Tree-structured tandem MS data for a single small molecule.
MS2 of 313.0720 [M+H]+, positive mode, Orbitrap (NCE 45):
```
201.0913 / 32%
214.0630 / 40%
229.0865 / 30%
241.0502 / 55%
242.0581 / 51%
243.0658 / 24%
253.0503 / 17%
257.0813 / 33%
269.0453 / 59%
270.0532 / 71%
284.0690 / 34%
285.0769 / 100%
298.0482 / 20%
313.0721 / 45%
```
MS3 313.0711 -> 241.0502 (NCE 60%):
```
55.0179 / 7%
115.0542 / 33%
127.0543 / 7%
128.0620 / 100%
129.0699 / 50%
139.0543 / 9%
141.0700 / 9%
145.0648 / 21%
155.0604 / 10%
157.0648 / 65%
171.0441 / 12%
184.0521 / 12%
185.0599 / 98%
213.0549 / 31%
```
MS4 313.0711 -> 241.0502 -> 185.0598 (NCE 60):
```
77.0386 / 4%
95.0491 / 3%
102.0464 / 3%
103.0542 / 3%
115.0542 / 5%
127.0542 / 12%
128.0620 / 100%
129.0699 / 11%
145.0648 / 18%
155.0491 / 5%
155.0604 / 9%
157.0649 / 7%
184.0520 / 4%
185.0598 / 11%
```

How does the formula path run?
C17H13O6+ -(C3H4O2)-> C14H9O4+ -(C2O2)-> C12H9O2+
{"formula": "C17H12O6", "name": "AFLATOXIN B1", "smiles": "C1(=O)CCc2c1c(=O)oc1c3c(cc(OC)c21)OC1OC=CC31"}
